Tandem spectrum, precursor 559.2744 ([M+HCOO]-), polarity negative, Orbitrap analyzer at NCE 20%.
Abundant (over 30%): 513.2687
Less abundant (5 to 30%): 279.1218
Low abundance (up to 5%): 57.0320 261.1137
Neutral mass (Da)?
514.2778
Molecular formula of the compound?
C26H42O10
Connectivity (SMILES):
CC1(CCOC2OC(CO)C(O)C(O)C2O)CCC23OC2(C1)C(O)CC1C(C)(C(=O)O)CCCC13C
